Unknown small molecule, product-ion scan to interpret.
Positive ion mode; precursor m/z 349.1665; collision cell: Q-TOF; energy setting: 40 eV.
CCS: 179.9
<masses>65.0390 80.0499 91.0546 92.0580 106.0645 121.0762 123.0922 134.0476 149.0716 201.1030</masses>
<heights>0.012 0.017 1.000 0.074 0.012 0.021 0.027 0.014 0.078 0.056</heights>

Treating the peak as [M+H]+ leaves a neutral of 349.1665 - 1.0073 = 348.1592 Da.
Entry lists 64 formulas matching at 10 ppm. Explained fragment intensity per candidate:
C17H21FN4O3 -1.6 ppm, 93%
C20H20N4O2 +1.7 ppm, 93%
C10H18F2N10O2 +2.9 ppm, 93%
Tie-break: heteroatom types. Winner C20H20N4O2 (+1.7 ppm, RDBE 13); runner-up C17H21FN4O3 needs more element kinds.
What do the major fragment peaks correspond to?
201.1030 C12H13N2O+, loss of C8H8N2O
149.0716 C8H9N2O+, loss of C12H12N2O
91.0546 C7H7+, loss of C13H14N4O2; benzyl/tropylium
Substructures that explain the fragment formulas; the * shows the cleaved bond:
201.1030 *Nc1cccn(Cc2ccccc2)c1=O
149.0716 *C(=O)NC(C)c1ccncc1
91.0546 *Cc1ccccc1
With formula C20H20N4O2, the structure that explains the spectrum is CC(NC(=O)Nc1cccn(Cc2ccccc2)c1=O)c1ccncc1.
